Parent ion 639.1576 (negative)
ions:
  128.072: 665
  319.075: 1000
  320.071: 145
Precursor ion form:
[2M-H]-
Which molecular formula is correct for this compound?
C15H16N2O4S
Report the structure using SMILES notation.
O=C(O)C1CCCCN1C(=O)Cc1coc(-c2cccs2)n1
MS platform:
Bruker timsTOF Pro 2
CE:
40 eV
